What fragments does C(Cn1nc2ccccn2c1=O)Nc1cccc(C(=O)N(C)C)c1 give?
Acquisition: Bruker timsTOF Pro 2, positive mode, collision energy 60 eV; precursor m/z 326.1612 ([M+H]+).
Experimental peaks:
(72.044,0.13) <C3H6NO+>|(78.034,0.46)|(91.055,0.31) <C7H7+>|(93.045,1.00)|(104.050,0.11) <C7H6N+>|(105.057,0.11) <C7H7N+>|(107.061,0.18)|(117.058,0.41) <C8H7N+>|(118.065,0.28) <C8H8N+>|(119.062,0.23) <C7H7N2+>|(134.071,0.11) <C7H8N3+>|(136.052,0.14) <C6H6N3O+>|(154.065,0.17)|(162.067,0.71) <C8H8N3O+>|(181.077,0.09)|(183.084,0.07)
